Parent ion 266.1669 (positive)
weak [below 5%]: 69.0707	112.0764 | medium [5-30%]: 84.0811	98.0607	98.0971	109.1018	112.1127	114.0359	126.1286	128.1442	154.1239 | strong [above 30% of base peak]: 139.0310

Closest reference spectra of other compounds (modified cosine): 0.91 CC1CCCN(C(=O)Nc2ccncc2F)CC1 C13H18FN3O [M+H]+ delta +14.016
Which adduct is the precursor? [M+H]+
Molecule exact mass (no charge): 265.1590
Formula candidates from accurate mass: C16H24ClN (-0.4 ppm), C14H20FN3O (+2.2 ppm), C12H25FNO2P (-4.0 ppm), C7H17F2N9 (+8.0 ppm); 9 CHNOPSFCl formulas within 10 ppm
Top-ranked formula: C14H20FN3O
Structure, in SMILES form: c1cc(NC(=O)N2CCCC(CC)CC2)c(F)cn1
Instrument: Bruker timsTOF Pro 2
Which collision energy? 40 eV
CCS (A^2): 166.1
